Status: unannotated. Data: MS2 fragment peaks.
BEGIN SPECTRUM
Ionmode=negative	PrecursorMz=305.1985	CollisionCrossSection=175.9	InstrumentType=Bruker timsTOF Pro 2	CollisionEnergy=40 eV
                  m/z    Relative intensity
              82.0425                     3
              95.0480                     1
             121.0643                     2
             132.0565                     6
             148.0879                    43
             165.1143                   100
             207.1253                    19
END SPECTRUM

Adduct [M-H]- -> M = 305.1985 + 1.0073 = 306.2058 Da
Elemental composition C16H26N4O2 (+0.7 ppm, RDBE 6), picked from 12 formulas within 10 ppm.
Identify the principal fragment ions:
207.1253 C10H15N4O-, loss of C6H10O
165.1143 C8H13N4-, loss of C8H12O2
148.0879 C8H10N3-, loss of C8H15NO2
132.0565 C7H6N3-, loss of C9H19NO2
Bond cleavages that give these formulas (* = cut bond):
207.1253 *CC(=O)N1CCCCC1c1n[nH]c(C)n1
165.1143 *N1CCCCC1c1n[nH]c(C)n1
148.0879 *CCCCC(*)c1n[nH]c(C)n1
Our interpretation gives 2-(1-hydroxycyclohexyl)-1-[2-(5-methyl-1H-1,2,4-triazol-3-yl)piperidin-1-yl]ethan-1-one (C16H26N4O2): C1CCCCC1(O)CC(=O)N1CCCCC1c1n[nH]c(C)n1
